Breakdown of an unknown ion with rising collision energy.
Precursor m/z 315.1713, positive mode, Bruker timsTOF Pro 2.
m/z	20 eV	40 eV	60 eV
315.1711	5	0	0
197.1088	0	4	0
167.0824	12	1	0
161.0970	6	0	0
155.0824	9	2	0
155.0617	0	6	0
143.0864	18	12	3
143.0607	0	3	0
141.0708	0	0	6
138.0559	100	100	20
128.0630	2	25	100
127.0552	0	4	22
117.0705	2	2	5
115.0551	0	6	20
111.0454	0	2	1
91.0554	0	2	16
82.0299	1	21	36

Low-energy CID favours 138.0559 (C7H8NO2+), whereas high-energy CID favours 128.0630 (C10H8+).
adduct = [M+H]+
fragments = 167.0824 C8H11N2O2+; 143.0864 C11H11+; 138.0559 C7H8NO2+; 128.0630 C10H8+; 127.0552 C10H7+; 115.0551 C9H7+; 91.0554 C7H7+; 82.0299 C4H4NO+
formula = C18H22N2O3
smiles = CCc1onc(C)c1C(=O)NCC1CCOC1c1ccccc1
